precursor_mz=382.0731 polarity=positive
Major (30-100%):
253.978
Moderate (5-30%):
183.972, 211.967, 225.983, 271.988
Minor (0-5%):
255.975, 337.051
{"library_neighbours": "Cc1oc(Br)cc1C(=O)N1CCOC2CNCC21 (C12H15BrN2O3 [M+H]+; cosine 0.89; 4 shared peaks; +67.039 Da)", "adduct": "[M+H]+", "candidate_formulas": "C9H15ClF3N5O6 (-1.2 ppm), C17H17Cl2N3O3 (+3.0 ppm), C24H12FNOS (+9.1 ppm); 159 CHNOPSFCl formulas within 10 ppm", "formula": "C17H17Cl2N3O3", "fragments": "253.978 C11H6Cl2NO2+, 211.967 C9H4Cl2NO+, 183.972 C8H4Cl2N+", "name": "1-[2-(3,4-dichlorophenyl)-5-methyl-1,3-oxazole-4-carbonyl]-3-methylpyrrolidine-3-carboxamide", "smiles": "Cc1oc(-c2ccc(Cl)c(Cl)c2)nc1C(=O)N1CCC(C)(C(N)=O)C1", "instrument": "Bruker timsTOF Pro 2", "collision_energy": "40 eV", "ccs": "188.2"}
